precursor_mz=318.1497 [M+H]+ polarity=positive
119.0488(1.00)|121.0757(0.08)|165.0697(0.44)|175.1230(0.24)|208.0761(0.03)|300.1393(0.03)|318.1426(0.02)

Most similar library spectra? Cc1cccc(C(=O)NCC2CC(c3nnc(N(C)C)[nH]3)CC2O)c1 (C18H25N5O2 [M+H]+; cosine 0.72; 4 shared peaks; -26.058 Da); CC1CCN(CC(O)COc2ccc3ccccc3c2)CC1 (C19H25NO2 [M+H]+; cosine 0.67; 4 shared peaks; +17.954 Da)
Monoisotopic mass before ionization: 317.1416
Possible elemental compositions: C14H19N7S (+0.5 ppm), C21H19NO2 (+2.7 ppm), C12H26Cl2FN3O (-4.0 ppm); 20 CHNOPSFCl formulas within 5 ppm
Formula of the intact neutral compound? C21H19NO2
Top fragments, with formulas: 300.1393 C21H18NO+, 165.0697 C13H9+, 119.0488 C8H7O+
From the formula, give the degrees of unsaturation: 13
Structure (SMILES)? Cc1ccc(C(=O)Nc2cccc(C(O)c3ccccc3)c2)cc1
MS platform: Orbitrap ID-X
CE: NCE 30%
